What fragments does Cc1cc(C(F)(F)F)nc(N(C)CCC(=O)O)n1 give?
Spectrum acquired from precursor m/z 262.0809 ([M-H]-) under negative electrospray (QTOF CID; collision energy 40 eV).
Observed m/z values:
68.997 [10]
134.022 [8]
150.046 [2]
170.054 [36]
190.060 [100]
